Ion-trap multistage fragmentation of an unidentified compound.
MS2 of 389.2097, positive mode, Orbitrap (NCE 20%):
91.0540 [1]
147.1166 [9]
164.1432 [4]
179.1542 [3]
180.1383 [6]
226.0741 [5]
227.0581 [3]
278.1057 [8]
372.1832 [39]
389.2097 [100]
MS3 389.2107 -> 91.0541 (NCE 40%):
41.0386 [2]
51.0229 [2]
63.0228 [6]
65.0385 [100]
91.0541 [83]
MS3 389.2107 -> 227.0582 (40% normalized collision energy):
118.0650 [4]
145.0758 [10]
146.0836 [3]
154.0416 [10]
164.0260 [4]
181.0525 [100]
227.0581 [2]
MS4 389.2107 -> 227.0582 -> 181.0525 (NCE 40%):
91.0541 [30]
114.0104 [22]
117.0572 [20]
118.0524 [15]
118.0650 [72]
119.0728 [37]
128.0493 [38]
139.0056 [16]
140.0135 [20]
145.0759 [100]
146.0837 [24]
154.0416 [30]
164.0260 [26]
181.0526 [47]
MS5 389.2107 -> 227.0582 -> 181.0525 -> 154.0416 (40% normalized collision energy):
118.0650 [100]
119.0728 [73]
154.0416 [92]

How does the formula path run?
C21H30ClN4O+ -(C14H23ClN4O)-> C7H7+
{"adduct": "[M+H]+", "formula": "C21H29ClN4O", "name": "1'-[5-chloro-6-(pyrrolidin-1-yl)pyridine-2-carbonyl]-8-azaspiro[bicyclo[3.2.1]octane-3,2'-piperidine]", "smiles": "O=C(c1ccc(Cl)c(N2CCCC2)n1)N1CCCCC12CC1CCC(C2)N1"}
